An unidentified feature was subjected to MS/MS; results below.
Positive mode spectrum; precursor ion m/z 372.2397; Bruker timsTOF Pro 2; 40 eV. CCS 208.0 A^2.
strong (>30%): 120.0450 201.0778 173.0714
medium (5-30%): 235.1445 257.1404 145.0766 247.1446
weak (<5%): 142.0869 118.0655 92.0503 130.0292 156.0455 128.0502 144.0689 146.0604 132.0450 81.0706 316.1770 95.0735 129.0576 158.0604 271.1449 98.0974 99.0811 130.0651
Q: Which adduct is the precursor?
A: [M+H]+
Q: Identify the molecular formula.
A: C20H29N5O2
Q: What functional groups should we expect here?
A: amide, alcohol, aniline nitrogen, benzene ring, piperidine
Q: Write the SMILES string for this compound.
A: CC(C)(C)n1cc(CNc2ccc(C(=O)N3CCC(CO)CC3)cc2)nn1
